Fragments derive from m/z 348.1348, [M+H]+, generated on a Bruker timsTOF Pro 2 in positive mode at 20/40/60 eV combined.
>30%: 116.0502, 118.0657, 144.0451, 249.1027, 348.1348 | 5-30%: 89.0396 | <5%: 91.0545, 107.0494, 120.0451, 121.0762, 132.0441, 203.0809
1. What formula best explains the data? C20H17N3O3
2. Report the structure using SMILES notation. O=C(Nc1ccc(CN2C(=O)CCC2=O)cc1)c1cc2ccccn2c1
